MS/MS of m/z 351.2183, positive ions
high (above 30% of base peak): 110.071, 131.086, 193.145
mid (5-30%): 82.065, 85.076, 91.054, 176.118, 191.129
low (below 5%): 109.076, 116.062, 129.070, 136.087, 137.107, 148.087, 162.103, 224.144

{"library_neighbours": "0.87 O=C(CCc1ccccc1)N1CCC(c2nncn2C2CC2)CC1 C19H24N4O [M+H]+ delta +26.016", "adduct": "[M+H]+", "formula": "C21H26N4O", "smiles": "O=C(Cc1ccc2c(c1)CCC2)N1CCC(c2nnc3n2CCC3)CC1", "instrument": "Orbitrap ID-X", "collision_energy": "60% (normalized)"}
